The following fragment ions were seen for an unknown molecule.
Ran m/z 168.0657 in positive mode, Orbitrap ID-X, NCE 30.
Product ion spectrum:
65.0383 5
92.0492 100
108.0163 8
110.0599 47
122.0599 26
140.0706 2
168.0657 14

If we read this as [M+H]+, the neutral should be 168.0657 - 1.0073 = 167.0584 Da.
We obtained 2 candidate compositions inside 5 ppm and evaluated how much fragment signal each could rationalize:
C8H9NO3 +1.1 ppm, 96%
C6H11F2NS +2.4 ppm, 0%
Discriminating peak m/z 110.0599: C8H9NO3 explains as C6H8NO+; C6H11F2NS has no candidate.
C8H9NO3 was retained as the molecular formula: +1.1 ppm, RDBE 5, best fragment agreement.
Reading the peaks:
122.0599 C7H8NO+, loss of formic acid (or H2O + CO) (CH2O2)
110.0599 C6H8NO+, loss of C2H2O2
92.0492 C6H6N+, loss of C2H4O3
Portions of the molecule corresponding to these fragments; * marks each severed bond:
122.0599 *c1ncc(C)cc1OC
92.0492 *c1cc(C)cnc1*
Structure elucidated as C(=O)(O)c1ncc(C)cc1OC; its formula is C8H9NO3.
